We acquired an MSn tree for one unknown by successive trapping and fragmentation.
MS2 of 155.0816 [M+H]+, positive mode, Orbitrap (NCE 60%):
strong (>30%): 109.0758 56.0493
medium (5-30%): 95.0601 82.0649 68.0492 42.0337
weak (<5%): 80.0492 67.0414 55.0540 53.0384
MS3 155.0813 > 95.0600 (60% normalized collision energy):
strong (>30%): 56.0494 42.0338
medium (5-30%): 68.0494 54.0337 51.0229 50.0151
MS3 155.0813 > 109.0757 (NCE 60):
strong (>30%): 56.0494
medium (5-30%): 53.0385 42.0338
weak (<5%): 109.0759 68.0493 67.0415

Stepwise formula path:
C7H11N2O2+ -(C2H4O2)-> C5H7N2+
C7H11N2O2+ -(CH2O2)-> C6H9N2+
formula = C7H10N2O2
smiles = Cc1c(CC(=O)O)cnn1C
name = 2-(1,5-dimethyl-1H-pyrazol-4-yl)acetic acid
